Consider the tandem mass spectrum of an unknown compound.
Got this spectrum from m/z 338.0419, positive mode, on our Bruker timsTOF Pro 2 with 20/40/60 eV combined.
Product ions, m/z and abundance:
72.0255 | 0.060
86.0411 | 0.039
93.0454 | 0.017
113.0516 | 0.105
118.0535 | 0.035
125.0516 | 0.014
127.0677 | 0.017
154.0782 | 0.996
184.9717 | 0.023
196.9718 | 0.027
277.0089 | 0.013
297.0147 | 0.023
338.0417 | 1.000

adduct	[M+H]+
formula	C13H13BrFN5
smiles	Cc1nc(C)c(F)c(N2CC(c3ncc(Br)cn3)C2)n1
name	4-[3-(5-bromopyrimidin-2-yl)azetidin-1-yl]-5-fluoro-2,6-dimethylpyrimidine
